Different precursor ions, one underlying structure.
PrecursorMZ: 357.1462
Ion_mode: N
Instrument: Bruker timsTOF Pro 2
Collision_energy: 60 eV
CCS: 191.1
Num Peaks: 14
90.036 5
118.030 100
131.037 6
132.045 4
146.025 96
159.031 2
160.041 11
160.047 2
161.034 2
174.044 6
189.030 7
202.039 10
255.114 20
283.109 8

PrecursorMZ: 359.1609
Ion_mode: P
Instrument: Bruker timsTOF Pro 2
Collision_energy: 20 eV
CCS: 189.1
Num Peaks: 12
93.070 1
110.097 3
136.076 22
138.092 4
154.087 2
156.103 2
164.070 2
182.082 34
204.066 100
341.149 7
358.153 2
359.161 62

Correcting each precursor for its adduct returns 358.1535 from 357.1462 as [M-H]-, 358.1536 from 359.1609 as [M+H]+.
Q: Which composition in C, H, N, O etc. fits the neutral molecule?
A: C19H22N2O5
Q: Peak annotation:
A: from the [M-H]- precursor, 283.109 C16H15N2O3-, 255.114 C15H15N2O2-, 202.039 C10H6N2O3-, 174.044 C9H6N2O2-, 160.041 C9H6NO2-
Q: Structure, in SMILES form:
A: COc1cc2cc(C(=O)N3CCC4(C(=O)O)CCCC34)[nH]c2cc1OC
